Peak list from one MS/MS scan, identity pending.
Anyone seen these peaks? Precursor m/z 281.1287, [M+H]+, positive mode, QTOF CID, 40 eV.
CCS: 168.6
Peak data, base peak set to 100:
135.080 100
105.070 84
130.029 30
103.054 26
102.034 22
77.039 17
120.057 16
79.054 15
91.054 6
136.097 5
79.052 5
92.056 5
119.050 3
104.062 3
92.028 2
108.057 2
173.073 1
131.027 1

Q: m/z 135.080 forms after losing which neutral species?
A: C8H6N2O
Q: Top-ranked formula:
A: C17H16N2O2
Q: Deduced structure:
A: c1cc(OC)ccc1CCNC(=O)c1ccc(C#N)cc1
Q: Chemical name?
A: 4-cyano-N-[2-(4-methoxyphenyl)ethyl]benzamide
